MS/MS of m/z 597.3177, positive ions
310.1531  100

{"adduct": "[2M+Na]+", "neutral_mass": "287.1634", "formula": "C16H21N3O2", "instrument": "Bruker timsTOF Pro 2", "collision_energy": "40 eV", "ccs": "258.6"}
